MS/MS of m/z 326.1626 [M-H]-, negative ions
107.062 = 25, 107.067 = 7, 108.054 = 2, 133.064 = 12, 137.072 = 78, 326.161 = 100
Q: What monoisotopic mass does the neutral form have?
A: 327.1695
Q: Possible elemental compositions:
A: C9H23ClFN9O (+0.2 ppm), C17H21N5O2 (+1.1 ppm), C12H24F3N5S (-1.8 ppm), C12H21F4N5O (+5.1 ppm); 30 CHNOPSFCl formulas within 10 ppm
Q: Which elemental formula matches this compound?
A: C17H21N5O2
Q: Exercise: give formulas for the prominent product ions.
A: 137.072 C7H9N2O-; 107.062 C6H7N2-
Q: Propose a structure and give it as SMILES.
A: C1CCCN1c1ccc(NC(=O)c2c[nH]nc2C2CCOC2)nc1
Q: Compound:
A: 3-(oxolan-3-yl)-N-[5-(pyrrolidin-1-yl)pyridin-2-yl]-1H-pyrazole-4-carboxamide
Q: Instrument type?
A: Bruker timsTOF Pro 2
Q: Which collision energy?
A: 20/40/60 eV combined
Q: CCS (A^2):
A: 191.1
